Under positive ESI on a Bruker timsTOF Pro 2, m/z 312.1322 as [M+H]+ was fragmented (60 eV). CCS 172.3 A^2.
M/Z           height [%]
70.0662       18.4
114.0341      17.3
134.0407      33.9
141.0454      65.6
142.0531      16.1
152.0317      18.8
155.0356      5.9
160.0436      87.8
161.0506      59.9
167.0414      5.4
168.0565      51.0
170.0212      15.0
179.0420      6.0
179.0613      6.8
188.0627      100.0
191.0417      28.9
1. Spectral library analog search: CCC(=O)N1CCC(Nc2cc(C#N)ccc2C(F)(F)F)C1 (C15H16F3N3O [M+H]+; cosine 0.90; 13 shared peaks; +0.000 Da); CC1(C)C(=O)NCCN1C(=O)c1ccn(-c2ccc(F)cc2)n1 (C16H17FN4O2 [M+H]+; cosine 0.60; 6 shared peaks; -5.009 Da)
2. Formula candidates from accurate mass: C15H16F3N3O (+1.2 ppm), C10H14FN9O2 (-1.7 ppm), C17H17N3O3 (-6.6 ppm); 36 CHNOPSFCl formulas within 10 ppm
3. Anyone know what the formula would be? C15H16F3N3O
4. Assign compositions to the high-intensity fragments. 191.0417 C10H5F2N2+; 161.0506 C9H6FN2+; 160.0436 C9H5FN2+; 114.0341 C8H4N+; 70.0662 C4H8N+
5. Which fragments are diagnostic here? 70.0662 = pyrrolinium (proline/pyrrolidine immonium)
6. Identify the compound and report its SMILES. c1c(NC2CCN(C(=O)CC)C2)ccc(C(F)(F)F)c1C#N
7. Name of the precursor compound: 5-[(1-propanoylpyrrolidin-3-yl)amino]-2-(trifluoromethyl)benzonitrile
